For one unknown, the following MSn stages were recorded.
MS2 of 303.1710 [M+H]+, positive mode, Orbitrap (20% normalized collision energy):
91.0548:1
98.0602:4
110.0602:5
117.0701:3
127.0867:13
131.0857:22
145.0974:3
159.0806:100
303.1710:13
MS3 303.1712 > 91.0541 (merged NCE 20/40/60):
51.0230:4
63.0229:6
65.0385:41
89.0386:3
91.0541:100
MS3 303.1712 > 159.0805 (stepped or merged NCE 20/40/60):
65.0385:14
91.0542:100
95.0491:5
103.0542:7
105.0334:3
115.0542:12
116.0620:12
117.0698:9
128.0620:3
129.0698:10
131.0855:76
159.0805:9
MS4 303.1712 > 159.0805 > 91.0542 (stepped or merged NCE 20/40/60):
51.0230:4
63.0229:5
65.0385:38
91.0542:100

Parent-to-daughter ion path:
C17H23N2O3+ -(C10H16N2O3)-> C7H7+
C17H23N2O3+ -(C6H12N2O2)-> C11H11O+ -(C4H4O)-> C7H7+
Question: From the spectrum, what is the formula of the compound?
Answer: C17H22N2O3
Question: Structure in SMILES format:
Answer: NC(=O)C1(O)CCN(C(=O)C2(Cc3ccccc3)CC2)CC1
